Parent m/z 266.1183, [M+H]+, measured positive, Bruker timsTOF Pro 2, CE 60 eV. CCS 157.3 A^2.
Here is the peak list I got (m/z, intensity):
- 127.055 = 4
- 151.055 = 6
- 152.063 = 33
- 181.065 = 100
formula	C17H15NO2
smiles	C=CCNC(=O)C1c2ccccc2Oc2ccccc21
